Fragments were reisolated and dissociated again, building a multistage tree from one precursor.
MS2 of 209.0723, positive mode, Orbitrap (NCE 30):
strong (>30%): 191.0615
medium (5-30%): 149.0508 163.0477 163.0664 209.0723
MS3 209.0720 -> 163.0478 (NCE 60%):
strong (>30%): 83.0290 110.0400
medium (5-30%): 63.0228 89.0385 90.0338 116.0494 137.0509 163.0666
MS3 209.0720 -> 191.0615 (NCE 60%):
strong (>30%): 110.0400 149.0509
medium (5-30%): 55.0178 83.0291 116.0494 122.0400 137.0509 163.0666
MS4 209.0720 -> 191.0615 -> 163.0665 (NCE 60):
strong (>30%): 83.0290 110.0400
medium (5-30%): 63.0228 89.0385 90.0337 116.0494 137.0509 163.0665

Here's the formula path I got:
C10H10FN2O2+ -(H2O)-> C10H8FN2O+ -(CO)-> C9H8FN2+
Question: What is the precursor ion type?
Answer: [M+H]+
Question: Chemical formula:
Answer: C10H9FN2O2
Question: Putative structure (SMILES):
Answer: c1ccc2[nH]c(CCC(=O)O)nc2c1F
